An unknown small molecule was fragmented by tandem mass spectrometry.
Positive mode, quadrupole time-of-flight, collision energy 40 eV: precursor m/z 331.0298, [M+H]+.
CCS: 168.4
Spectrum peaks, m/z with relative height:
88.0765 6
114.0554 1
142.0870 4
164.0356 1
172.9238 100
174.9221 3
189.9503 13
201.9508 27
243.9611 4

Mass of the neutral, [M+H]+ basis: 331.0298 - 1.0073 = 330.0225 Da
Allowing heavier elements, C12H15BrN2O4 fits at +3.0 ppm (RDBE 6).
Explaining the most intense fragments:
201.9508 C6H5BrNO2+, loss of C6H11NO2
189.9503 C5H5BrNO2+, loss of C7H11NO2
172.9238 C5H2BrO2+, loss of C7H14N2O2
142.0870 C7H12NO2+, loss of C5H4BrNO2
88.0765 C4H10NO+, loss of C8H6BrNO3
Identified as O=C(NCCC(=O)N1CCOCC1)c1ccc(Br)o1 (molecular formula C12H15BrN2O4).
